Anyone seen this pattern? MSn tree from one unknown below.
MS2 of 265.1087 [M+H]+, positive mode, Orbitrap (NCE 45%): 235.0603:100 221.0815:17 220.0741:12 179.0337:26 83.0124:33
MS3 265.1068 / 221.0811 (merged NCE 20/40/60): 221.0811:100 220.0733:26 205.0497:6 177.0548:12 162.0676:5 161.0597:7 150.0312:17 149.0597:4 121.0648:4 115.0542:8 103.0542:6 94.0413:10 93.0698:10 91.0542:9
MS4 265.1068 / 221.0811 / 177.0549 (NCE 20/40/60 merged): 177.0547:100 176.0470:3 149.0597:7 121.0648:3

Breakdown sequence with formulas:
C14H17O5+, minus C2H4O gives C12H13O4+, minus C2H4O gives C10H9O3+
Identify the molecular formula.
C14H16O5
Proposed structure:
COc1cc(C)c2c(OC)c(C)c(=O)oc2c1OC
Can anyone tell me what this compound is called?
4,7,8-trimethoxy-3,5-dimethylchromen-2-one
Natural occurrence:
Leucas inflata, Juniperus sabina
